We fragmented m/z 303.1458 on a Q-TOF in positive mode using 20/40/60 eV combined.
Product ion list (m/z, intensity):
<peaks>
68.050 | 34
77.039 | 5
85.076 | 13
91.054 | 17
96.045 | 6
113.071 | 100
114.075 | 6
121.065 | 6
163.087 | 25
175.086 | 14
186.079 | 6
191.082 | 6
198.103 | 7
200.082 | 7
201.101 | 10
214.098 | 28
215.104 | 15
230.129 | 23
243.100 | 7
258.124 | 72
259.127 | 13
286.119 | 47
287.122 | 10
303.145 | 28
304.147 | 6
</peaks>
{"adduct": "[M+H]+", "formula": "C15H18N4O3", "smiles": "c1(-c2noc(CNC3(C(N)=O)CC3)n2)ccc(C)c(OC)c1"}
